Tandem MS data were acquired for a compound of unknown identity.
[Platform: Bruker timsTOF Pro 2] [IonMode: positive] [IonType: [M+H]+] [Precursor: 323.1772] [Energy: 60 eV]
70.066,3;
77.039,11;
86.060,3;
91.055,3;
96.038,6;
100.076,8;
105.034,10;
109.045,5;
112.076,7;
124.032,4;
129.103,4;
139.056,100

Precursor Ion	C17H24FN2O3+
Fragments	139.056 C8H8FO+; 129.103 C6H13N2O+; 124.032 C7H5FO+; 112.076 C6H10NO+; 109.045 C7H6F+; 100.076 C5H10NO+; 96.038 C6H5F+; 77.039 C6H5+
Diagnostic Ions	109.045 = fluorobenzyl, 100.076 = methylene-morpholinium, 91.055 = benzyl/tropylium, 77.039 = phenyl
Formula	C17H23FN2O3
Rdbe	7
Smiles	COc1ccc(CC(=O)N2CCC(N3CCOCC3)C2)cc1F
